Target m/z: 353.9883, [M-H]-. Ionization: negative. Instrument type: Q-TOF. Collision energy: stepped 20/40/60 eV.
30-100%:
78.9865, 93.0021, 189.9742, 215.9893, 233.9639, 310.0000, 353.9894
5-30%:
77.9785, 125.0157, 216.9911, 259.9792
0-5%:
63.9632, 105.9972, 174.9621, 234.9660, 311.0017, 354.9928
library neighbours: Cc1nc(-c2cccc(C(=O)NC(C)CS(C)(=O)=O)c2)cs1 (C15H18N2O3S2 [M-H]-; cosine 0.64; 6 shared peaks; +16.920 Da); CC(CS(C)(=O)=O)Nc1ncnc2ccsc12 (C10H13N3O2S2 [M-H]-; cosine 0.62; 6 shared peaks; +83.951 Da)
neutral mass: 354.9951
formula: C11H14ClNO6S2
groups: carboxylic acid, sulfone, sulfonamide, benzene ring, aryl chloride
smiles: CC(CS(C)(=O)=O)NS(=O)(=O)c1cc(Cl)cc(C(=O)O)c1
